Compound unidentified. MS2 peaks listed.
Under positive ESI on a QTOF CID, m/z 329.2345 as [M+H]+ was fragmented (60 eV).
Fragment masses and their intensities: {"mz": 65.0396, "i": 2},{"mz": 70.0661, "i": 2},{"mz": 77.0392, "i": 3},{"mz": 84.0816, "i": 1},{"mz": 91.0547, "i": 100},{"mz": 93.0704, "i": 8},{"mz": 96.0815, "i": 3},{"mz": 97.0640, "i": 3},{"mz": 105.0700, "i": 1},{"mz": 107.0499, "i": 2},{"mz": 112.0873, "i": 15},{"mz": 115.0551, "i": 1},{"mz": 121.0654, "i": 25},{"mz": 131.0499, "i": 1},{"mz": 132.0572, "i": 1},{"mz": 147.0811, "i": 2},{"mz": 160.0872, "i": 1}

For [M+H]+ the neutral molecule weighs 329.2345 - 1.0073 = 328.2272.
Accurate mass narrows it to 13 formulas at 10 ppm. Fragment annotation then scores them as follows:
C16H29FN4O2 -0.7 ppm, 99%
C17H33N2O2P -2.3 ppm, 97%
C19H28N4O +2.8 ppm, 100%
C12H25FN10 +7.5 ppm, 96%
C16H32N4OS -7.5 ppm, 96%
Tie-break: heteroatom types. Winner C19H28N4O (+2.8 ppm, RDBE 8); runner-up C16H29FN4O2 needs more element kinds.
Fragment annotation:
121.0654 C8H9O+, loss of C11H20N4
112.0873 C5H10N3+, loss of C14H19NO
93.0704 C7H9+, loss of C12H20N4O
91.0547 C7H7+, loss of C12H22N4O; benzyl/tropylium
So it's C(C)c1nnc(CN2CC(C)CCC2c2ccccc2OC)n1C, which fits C19H28N4O.
